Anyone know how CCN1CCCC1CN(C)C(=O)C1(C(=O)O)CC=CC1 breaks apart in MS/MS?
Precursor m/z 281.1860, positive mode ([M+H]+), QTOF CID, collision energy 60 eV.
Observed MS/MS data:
[67.0546, 2] C5H7+
[82.0656, 10] C5H8N+
[84.0814, 88] C5H10N+
[96.0815, 5] C6H10N+
[97.0900, 2] C6H11N+
[98.0968, 25] C6H12N+
[110.0964, 6] C7H12N+
[112.1126, 100] C7H14N+
CCS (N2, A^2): 160.8
